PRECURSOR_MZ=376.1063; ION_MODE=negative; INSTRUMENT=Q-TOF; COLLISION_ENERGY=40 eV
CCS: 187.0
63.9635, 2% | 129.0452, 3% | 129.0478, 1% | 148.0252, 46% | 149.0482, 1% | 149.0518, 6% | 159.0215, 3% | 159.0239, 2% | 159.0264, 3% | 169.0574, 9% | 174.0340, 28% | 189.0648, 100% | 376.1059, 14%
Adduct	[M-H]-
Formula	C14H18F3N5O2S
Fragments	189.0648 C8H8F3N2-, 174.0340 C5H8N3O2S-, 169.0574 C8H7F2N2-
Groups	sulfonamide; imidazole; trifluoromethyl
Name	1,2-dimethyl-N-{[2-(trifluoromethyl)-5H,6H,7H,8H-imidazo[1,2-a]pyridin-6-yl]methyl}-1H-imidazole-4-sulfonamide
Smiles	Cc1nc(S(=O)(=O)NCC2CCc3nc(C(F)(F)F)cn3C2)cn1C
